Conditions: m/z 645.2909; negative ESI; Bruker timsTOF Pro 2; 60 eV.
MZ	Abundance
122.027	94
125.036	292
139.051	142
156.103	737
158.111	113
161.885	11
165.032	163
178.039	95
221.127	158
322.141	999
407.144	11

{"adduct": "[2M-H]-", "formula": "C15H21N3O5", "rdbe": "7", "smiles": "Cn1c(=O)ccn(CC(=O)N2CCCC(CCC(=O)O)C2)c1=O"}
